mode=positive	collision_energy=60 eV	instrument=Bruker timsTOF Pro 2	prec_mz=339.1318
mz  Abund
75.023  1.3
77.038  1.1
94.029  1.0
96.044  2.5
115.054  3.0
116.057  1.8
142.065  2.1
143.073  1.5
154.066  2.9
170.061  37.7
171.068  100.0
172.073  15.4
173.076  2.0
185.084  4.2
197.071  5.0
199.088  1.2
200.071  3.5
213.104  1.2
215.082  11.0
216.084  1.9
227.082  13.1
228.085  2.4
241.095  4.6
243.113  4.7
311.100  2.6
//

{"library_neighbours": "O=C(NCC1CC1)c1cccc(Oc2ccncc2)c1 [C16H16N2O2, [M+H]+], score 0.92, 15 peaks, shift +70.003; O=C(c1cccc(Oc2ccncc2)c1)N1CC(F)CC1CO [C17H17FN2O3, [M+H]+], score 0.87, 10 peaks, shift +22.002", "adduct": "[M+H]+", "formula": "C17H17F3N2O2", "precursor_ion": "C17H18F3N2O2+", "smiles": "CCN(CCC(F)(F)F)C(=O)c1cccc(Oc2ccncc2)c1"}
